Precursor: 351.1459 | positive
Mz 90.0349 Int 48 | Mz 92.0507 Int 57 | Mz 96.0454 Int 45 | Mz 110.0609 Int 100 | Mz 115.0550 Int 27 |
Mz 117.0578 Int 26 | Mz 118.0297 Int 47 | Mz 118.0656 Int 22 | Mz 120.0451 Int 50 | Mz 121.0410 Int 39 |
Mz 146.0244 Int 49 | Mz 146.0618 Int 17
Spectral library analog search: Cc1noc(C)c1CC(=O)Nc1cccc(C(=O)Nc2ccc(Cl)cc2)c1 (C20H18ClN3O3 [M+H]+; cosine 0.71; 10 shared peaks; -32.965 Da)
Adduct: [M+H]+
Mass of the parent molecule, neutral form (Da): 350.1379
Give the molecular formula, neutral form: C19H18N4O3
Structure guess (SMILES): Cc1noc(C)c1CC(=O)Nc1cccc(C(=O)Nc2cccnc2)c1
Instrument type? Bruker timsTOF Pro 2
CE: 60 eV
CCS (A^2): 184.1
